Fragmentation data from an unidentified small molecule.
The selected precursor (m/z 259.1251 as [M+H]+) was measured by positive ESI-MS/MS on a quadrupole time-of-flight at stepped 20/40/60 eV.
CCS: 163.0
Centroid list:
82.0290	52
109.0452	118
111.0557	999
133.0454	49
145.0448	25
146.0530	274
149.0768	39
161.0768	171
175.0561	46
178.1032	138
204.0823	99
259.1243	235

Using [M+H]+, the arithmetic 259.1251 - 1.0073 gives 258.1178 Da for M.
Tolerance 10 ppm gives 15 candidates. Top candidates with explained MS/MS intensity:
C12H16F2N2O2 -0.6 ppm, 67%
C15H15FN2O +3.8 ppm, 99%
C12H19FN2OS -9.3 ppm, 67%
The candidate C15H15FN2O wins on explained fragment intensity; error +3.8 ppm, RDBE 9.
Formulas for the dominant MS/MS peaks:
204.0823 C12H11FNO+, loss of C3H5N
178.1032 C11H13FN+, loss of C4H3NO
161.0768 C11H10F+, loss of C4H6N2O
146.0530 C10H7F+, loss of C5H9N2O
111.0557 C5H7N2O+, loss of C10H9F
109.0452 C7H6F+, loss of C8H10N2O; fluorobenzyl
82.0290 C4H4NO+, loss of C11H12FN
Final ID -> C#CCNC(=O)N1CC=C(c2ccc(F)cc2)CC1 | C15H15FN2O
